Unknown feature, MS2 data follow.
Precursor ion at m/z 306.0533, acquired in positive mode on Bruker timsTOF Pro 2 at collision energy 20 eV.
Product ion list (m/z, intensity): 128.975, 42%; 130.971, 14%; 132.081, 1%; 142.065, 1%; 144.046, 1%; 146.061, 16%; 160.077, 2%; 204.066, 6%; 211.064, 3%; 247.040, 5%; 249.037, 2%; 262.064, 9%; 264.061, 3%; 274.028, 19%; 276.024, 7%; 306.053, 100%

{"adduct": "[M+H]+", "neutral_mass": "305.0455", "precursor_ion": "C15H13ClNO4+", "neutral_losses": "CH4O (methanol) to 274.028, CO2 (carbon dioxide) to 262.064", "formula": "C15H12ClNO4", "rdbe": "10", "groups": "ester; amide; methoxy; benzene ring; furan; aryl chloride", "smiles": "C1Cc2cc(C(=O)OC)ccc2N1C(=O)c1ccc(Cl)o1"}
